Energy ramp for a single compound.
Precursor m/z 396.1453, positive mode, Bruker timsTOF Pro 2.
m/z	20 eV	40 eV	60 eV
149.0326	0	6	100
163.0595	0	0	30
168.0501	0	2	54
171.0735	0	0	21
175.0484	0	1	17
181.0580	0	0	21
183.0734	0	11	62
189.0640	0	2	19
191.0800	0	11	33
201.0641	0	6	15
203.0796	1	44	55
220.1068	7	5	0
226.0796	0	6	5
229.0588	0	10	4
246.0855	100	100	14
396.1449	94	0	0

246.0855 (C10H11F3N3O+) is most intense at low collision energy but is overtaken by 149.0326 (C5H4F3N2+) at high collision energy.
adduct	[M+H]+
formula	C18H17F4N5O
smiles	N#Cc1ccc(CNC(=O)N2CCCC(c3ncc(C(F)(F)F)[nH]3)C2)cc1F
